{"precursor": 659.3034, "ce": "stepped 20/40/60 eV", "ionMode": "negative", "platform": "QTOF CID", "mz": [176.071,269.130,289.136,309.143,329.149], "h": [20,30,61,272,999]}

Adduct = [2M-H]-
Formula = C16H21F3N2O2
Smiles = CC1CN(CC(F)(F)F)CCN(C(=O)Cc2cccc(O)c2)C1
